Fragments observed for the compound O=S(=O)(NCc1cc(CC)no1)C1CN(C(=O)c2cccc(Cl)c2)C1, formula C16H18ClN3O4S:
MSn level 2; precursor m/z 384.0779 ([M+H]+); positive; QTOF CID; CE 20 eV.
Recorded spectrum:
384.0781	100	C16H19ClN3O4S+
320.1170	5
247.0750	2
194.0372	2	C10H9ClNO+
165.1034	16
139.0872	3
138.9952	74	C7H4ClO+
111.0001	2	C6H4Cl+
